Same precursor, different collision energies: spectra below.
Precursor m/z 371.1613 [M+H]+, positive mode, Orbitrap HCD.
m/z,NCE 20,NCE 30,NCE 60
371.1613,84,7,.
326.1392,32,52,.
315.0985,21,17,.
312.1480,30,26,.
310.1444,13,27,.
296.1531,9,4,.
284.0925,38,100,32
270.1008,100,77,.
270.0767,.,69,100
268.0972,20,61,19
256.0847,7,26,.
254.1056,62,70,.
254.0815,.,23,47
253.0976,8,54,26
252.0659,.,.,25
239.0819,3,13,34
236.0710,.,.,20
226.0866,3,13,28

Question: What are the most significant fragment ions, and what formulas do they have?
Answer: 326.1392 C19H20NO4+; 315.0985 C16H15N2O5+; 312.1480 C18H20N2O3+; 310.1444 C19H20NO3+; 284.0925 C16H14NO4+; 270.1008 C15H14N2O3+; 268.0972 C16H14NO3+; 256.0847 C14H12N2O3+
Question: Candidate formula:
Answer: C20H22N2O5
Question: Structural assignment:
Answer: COC(=O)c1c(C)nc(C)c(C(=O)OCC(C)C)c1-c1ccccc1N=O
Question: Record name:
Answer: Dehydronitrosonisoldipine
